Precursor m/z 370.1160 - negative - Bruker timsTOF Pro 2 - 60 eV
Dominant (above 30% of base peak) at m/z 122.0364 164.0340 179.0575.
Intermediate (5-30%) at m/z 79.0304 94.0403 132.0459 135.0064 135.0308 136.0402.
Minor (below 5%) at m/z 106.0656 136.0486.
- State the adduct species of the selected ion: [M-H]-
- Which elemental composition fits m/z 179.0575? C7H7N4O2-
- What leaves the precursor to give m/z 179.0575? C10H9NO3
- Formula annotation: C17H17N5O5
- Which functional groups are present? carboxylic acid; amide; benzene ring; imidazole; pyrimidine
- Give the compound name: 4-[2-(1,3-dimethyl-2,6-dioxo-2,3,6,7-tetrahydro-1H-purin-7-yl)acetamido]-2-methylbenzoic acid
- Translate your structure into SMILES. Cc1cc(NC(=O)Cn2cnc3c2c(=O)n(C)c(=O)n3C)ccc1C(=O)O
